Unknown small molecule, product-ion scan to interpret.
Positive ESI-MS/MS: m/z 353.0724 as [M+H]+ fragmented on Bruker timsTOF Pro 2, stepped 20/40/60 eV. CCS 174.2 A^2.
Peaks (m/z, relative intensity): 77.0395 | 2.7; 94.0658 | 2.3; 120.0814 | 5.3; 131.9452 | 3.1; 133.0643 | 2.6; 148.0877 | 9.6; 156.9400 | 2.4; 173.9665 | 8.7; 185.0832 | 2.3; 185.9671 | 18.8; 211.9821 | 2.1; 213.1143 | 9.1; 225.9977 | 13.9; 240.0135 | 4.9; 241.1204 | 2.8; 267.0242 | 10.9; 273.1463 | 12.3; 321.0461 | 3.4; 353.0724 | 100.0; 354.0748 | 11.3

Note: [M+H]+ assumed; M = 353.0724 - 1.0073 = 352.0651 Da.
Allowing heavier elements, C13H17BrN6O fits at +1.1 ppm (RDBE 8).
Main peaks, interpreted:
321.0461 C12H14BrN6+, loss of methanol (CH4O)
273.1463 C13H17N6O+, loss of hydrogen bromide (BrH)
240.0135 C9H11BrN3+, loss of C4H7N3O
225.9977 C8H9BrN3+, loss of C5H9N3O
185.9671 C5H5BrN3+, loss of C8H13N3O
173.9665 C4H5BrN3+, loss of C9H13N3O
148.0877 C8H10N3+, loss of C5H8BrN3O
Assigned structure COCc1n[nH]c(C2CCCCN2c2ncncc2Br)n1; molecular formula C13H17BrN6O.
